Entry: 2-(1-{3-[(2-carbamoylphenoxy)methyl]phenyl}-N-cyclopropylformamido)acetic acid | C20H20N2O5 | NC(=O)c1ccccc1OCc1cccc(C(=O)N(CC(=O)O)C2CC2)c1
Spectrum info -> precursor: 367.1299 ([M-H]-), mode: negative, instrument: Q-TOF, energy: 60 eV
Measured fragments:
91.019 : 24% C6H3O-
93.034 : 46% C6H5O-
118.030 : 100% C7H4NO-
136.041 : 76% C7H6NO2-
148.077 : 6% C9H10NO-
CCS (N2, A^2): 183.5
